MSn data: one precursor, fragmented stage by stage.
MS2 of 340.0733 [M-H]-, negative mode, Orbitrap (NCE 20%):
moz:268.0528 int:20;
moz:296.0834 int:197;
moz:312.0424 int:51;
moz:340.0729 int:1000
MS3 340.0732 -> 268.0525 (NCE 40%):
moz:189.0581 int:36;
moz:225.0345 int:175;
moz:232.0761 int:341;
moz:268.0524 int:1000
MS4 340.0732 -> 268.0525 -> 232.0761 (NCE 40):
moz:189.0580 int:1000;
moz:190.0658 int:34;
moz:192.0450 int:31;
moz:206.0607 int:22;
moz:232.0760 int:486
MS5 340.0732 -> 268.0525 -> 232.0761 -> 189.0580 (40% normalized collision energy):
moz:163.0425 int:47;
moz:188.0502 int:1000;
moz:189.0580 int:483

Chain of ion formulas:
C19H15ClNO3- -(C3H4O2)-> C16H11ClNO- -(ClH)-> C16H10NO- -(C2H3O)-> C14H7N-
Formula: C19H16ClNO3
Class: Organoheterocyclic compounds > Indoles and derivatives > Indolecarboxylic acids and derivatives
Smiles: O=C(O)c1c[nH]c2cc(Cl)c(-c3ccc(C4(O)CCC4)cc3)cc12
